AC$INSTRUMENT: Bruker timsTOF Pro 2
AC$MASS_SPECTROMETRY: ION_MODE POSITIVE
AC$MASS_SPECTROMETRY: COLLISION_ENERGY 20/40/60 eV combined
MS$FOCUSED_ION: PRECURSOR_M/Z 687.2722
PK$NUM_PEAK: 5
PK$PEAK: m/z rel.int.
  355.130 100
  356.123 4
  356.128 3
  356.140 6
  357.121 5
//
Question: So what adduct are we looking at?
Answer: [2M+Na]+
Question: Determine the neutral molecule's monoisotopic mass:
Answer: 332.1419
Question: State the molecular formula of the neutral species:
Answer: C15H20N6OS
Question: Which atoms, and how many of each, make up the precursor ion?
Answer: C30H40N12NaO2S2+
